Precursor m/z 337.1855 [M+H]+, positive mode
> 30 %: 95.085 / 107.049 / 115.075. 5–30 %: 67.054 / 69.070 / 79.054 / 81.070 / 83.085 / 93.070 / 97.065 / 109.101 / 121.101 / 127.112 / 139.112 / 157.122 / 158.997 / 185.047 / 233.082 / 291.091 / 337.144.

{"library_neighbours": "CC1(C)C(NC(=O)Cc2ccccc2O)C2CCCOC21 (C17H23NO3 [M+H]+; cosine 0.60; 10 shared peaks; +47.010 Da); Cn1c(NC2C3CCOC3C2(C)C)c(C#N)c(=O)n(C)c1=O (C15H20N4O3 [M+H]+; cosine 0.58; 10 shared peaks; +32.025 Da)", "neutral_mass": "336.1784", "formula": "C15H28O8", "fragments": "115.075 C6H11O2+, 107.049 C7H7O+, 95.085 C7H11+", "class": "Fatty acyl glycosides", "groups": "alcohol, glycoside", "smiles": "C=CC(CO)C(CCO)CCOC1OC(CO)C(O)C(O)C1O", "instrument": "Orbitrap ID-X", "collision_energy": "30% (normalized)"}
